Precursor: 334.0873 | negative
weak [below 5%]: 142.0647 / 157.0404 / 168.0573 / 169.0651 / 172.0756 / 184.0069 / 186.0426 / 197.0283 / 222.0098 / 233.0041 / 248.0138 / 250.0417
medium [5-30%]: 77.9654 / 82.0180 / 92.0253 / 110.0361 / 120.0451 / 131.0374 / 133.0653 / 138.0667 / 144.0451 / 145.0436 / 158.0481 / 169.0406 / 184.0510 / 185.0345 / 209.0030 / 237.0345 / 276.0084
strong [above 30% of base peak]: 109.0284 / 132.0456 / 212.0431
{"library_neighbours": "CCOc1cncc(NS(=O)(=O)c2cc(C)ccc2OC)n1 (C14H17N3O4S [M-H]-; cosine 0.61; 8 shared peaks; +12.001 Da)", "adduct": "[M-H]-", "neutral_mass": "335.0940", "candidate_formulas": "C15H17N3O4S (+1.8 ppm), C7H17Cl2F2N9 (-1.9 ppm), C10H15ClF5N5 (+2.9 ppm), C11H16F2N5O3P (-3.9 ppm), C15H14FN3O5 (+8.4 ppm); 76 CHNOPSFCl formulas within 10 ppm", "formula": "C15H17N3O4S", "precursor_ion": "C15H16N3O4S-", "fragments": "276.0084 C11H6N3O4S-, 184.0069 C7H6NO3S-, 138.0667 C6H8N3O-, 133.0653 C9H9O-, 110.0361 C4H4N3O-, 92.0253 C4H2N3-, 77.9654 NO2S-", "smiles": "CCOc1cncc(NS(=O)(=O)c2cccc3c2OCCC3)n1", "instrument": "Bruker timsTOF Pro 2", "collision_energy": "60 eV", "ccs": "173.8"}
